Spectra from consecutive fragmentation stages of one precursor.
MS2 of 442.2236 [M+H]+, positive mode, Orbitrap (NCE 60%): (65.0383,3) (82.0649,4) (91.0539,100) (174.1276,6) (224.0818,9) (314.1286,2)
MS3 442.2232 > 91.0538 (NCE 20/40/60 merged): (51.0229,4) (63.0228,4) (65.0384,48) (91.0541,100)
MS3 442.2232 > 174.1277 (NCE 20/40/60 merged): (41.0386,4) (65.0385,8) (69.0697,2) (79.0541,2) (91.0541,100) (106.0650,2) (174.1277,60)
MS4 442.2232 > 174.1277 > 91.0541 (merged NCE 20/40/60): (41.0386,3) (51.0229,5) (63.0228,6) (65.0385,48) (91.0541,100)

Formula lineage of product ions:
C26H28N5O2+ -(C19H21N5O2)-> C7H7+
C26H28N5O2+ -(C14H12N4O2)-> C12H16N+ -(C5H9N)-> C7H7+
{"formula": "C26H27N5O2", "name": "N-(1-BENZYLPIPERIDIN-4-YL)-2-{2-OXO-3-PHENYL-1H,2H,3H-IMIDAZO[4,5-B]PYRIDIN-1-YL}ACETAMIDE", "smiles": "O=C(Cn1c(=O)n(-c2ccccc2)c2ncccc21)NC1CCN(Cc2ccccc2)CC1"}
